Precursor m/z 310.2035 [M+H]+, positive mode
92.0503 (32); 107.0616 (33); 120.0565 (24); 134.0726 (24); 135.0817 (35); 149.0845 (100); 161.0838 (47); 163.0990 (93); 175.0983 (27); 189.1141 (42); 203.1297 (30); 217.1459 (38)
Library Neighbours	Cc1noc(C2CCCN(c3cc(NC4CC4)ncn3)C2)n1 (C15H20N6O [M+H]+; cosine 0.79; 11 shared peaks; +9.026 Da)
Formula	C18H23N5
Precursor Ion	C18H24N5+
Fragments	217.1459 C12H17N4+; 189.1141 C10H13N4+; 163.0990 C8H11N4+; 161.0838 C8H9N4+; 149.0845 C7H9N4+
Groups	pyridine; piperidine; pyrimidine
Smiles	c1cncc(CC2CCN(c3cc(NC4CC4)ncn3)CC2)c1
Name	N-cyclopropyl-6-{4-[(pyridin-3-yl)methyl]piperidin-1-yl}pyrimidin-4-amine
Instrument	Bruker timsTOF Pro 2
Collision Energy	60 eV
Ccs	183.9
